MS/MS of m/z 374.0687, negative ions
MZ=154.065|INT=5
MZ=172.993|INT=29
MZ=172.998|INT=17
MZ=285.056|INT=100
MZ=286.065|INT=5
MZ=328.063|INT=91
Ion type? [M+HCOO]-. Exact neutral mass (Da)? 329.0698. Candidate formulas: C10H12FN7O3S (-0.4 ppm), C11H16N5O3PS (-2.0 ppm), C14H17Cl2N3O2 (+2.2 ppm), C8H17FN5O4PS (-5.4 ppm), C11H17ClFNO7 (+8.3 ppm); 80 CHNOPSFCl formulas within 10 ppm. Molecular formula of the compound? C14H17Cl2N3O2. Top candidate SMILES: CC(C(=O)NC1CCN(C(N)=O)C1)c1ccc(Cl)c(Cl)c1. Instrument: Bruker timsTOF Pro 2. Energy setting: 20 eV. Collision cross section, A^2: 186.4.
